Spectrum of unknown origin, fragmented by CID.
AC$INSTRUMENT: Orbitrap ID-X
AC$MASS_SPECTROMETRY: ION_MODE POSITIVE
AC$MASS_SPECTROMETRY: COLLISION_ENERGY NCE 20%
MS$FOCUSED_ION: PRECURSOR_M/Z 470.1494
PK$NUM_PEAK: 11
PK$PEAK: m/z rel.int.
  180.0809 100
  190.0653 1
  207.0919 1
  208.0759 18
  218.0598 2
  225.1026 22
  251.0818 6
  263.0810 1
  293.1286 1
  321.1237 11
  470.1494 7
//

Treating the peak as [M+H]+ leaves a neutral of 470.1494 - 1.0073 = 469.1421 Da.
Of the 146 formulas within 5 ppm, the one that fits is C22H20F5N3O3 (-0.8 ppm, RDBE 12).
Subformula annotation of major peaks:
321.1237 C19H17N2O3+, loss of C3H4F5N
251.0818 C15H11N2O2+, loss of C7H10F5NO
225.1026 C14H13N2O+, loss of C8H8F5NO2
208.0759 C14H10NO+, loss of C8H11F5N2O2
180.0809 C13H10N+, loss of C9H11F5N2O3
Possible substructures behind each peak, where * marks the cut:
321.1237 *C(=O)C(C)(C)C(=O)NC1C(=O)Nc2ccccc2-c2ccccc21
251.0818 *C(=O)NC1C(=O)Nc2ccccc2-c2ccccc21
225.1026 *NC1C(=O)Nc2ccccc2-c2ccccc21
208.0759 *C1C(=O)Nc2ccccc2-c2ccccc21
What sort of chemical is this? Organoheterocyclic compounds > Benzazepines > Dibenzazepines
Match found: C22H20F5N3O3 / CC(C)(C(=O)NCC(F)(F)C(F)(F)F)C(=O)NC1C(=O)Nc2ccccc2-c2ccccc21
Stereo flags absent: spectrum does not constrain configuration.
